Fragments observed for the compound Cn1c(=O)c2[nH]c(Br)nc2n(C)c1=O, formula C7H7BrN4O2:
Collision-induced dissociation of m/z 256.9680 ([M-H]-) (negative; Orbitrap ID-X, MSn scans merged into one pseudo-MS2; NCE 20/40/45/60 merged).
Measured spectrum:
64.0066 (50), 78.9188 (418, Br-), 92.0016 (24), 163.0262 (23, C6H3N4O2-), 171.9516 (116), 199.9462 (382), 212.9415 (24, C5H2BrN4O-), 241.9439 (351, C6H3BrN4O2-), 256.9671 (999, C7H6BrN4O2-)
